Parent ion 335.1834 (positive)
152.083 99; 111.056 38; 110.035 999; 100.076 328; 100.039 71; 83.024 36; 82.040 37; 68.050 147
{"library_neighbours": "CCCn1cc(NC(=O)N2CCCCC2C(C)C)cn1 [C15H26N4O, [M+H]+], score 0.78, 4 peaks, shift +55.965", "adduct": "[M+H]+", "candidate_formulas": "C15H22N6O3 (+2.3 ppm), C9H24F2N6O5 (-4.5 ppm), C17H28F2O2S (-5.0 ppm); 35 CHNOPSFCl formulas within 10 ppm", "formula": "C15H22N6O3", "groups": "methoxy; urea; pyrrolidine; pyrazole", "smiles": "COC1CC(c2nc(C)no2)N(C(=O)Nc2ccnn2C(C)C)C1", "instrument": "Bruker timsTOF Pro 2", "collision_energy": "40 eV", "ccs": "178.0"}
